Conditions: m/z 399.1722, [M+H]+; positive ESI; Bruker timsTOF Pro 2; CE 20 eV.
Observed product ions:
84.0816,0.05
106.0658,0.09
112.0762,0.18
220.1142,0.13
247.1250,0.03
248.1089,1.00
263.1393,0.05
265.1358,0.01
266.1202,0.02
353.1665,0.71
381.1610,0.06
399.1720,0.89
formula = C22H23FN2O4
groups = carboxylic acid, amide, benzene ring, piperidine, aryl fluoride
smiles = O=C(NC(C(=O)O)c1ccccc1)C1CCCN(C(=O)Cc2ccc(F)cc2)C1
